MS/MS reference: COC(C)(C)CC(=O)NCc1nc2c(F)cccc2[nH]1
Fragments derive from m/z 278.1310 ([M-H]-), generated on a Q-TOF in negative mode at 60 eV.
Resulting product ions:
  164.063;34
  148.045;100
  135.037;88
  115.030;14
CCS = 168.6
